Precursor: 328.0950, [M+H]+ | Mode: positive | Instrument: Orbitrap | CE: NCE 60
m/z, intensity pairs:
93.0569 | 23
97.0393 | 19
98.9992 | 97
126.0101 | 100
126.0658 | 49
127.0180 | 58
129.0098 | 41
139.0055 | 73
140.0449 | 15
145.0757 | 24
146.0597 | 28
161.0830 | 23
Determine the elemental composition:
C16H14ClN5O
Structural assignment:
Cc1cccc(NC(=O)c2nnn(-c3ccc(Cl)cc3)n2)c1C
